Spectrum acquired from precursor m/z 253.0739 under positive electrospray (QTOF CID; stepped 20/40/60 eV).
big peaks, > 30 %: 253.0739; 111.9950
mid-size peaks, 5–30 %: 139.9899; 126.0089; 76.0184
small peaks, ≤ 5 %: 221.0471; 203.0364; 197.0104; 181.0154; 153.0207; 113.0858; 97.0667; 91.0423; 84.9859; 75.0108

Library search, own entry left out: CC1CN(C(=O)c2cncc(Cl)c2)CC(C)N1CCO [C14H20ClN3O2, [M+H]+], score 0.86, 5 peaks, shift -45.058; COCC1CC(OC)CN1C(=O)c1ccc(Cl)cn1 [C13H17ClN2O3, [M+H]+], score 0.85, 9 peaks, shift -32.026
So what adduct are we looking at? [M+H-H2O]+
What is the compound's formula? C12H15ClN2O3
Any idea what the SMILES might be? COC1CC(CO)N(C(=O)c2ccc(Cl)cn2)C1
